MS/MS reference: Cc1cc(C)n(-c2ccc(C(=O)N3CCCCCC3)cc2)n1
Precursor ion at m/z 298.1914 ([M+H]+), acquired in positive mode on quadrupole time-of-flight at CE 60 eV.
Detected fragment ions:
abundant, >30%: 103.054 130.066 171.092 172.099 | less abundant, 5-30%: 77.039 117.057 132.068 156.069
